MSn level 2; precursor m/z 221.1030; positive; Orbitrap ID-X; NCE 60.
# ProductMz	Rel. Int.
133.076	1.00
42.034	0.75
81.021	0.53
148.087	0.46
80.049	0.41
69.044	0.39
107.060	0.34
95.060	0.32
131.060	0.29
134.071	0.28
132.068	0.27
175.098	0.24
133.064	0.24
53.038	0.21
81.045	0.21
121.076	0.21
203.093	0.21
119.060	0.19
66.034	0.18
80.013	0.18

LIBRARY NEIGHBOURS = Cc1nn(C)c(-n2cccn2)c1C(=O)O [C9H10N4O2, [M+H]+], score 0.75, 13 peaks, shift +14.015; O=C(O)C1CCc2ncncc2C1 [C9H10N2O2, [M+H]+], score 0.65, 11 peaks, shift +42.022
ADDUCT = [M+H]+
NEUTRAL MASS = 220.0960
FORMULA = C10H12N4O2
FRAGMENTS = 107.060 C6H7N2+; 80.049 C5H6N+; 69.044 C3H5N2+
GROUPS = carboxylic acid; pyrazole
SMILES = Cc1cnn(-c2c(C(=O)O)c(C)nn2C)c1
